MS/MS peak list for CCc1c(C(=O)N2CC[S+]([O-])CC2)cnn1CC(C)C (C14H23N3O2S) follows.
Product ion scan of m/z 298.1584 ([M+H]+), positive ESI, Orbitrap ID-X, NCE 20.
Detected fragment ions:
298.1579 1.00 "C14H24N3O2S+"
197.1284 0.06
180.0772 0.03
179.1180 0.77 "C10H15N2O+"
123.0553 0.06 "C6H7N2O+"
